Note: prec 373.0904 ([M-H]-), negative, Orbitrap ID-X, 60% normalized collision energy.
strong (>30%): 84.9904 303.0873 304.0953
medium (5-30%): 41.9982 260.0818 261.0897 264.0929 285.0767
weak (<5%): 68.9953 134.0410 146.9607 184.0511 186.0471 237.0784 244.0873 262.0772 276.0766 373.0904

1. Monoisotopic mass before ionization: 374.0991
2. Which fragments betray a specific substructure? 41.9982 = cyanate
3. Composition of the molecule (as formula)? C18H13F3N4O2
4. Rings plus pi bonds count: 13
5. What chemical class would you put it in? Pyrimidines and pyrimidine derivatives
6. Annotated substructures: amide; aniline nitrogen; benzene ring; pyrimidine; trifluoromethyl
7. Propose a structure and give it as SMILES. NC(=O)c1cccc(-c2cc(Nc3ccc(OC(F)(F)F)cc3)ncn2)c1
8. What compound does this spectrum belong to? GNF-2
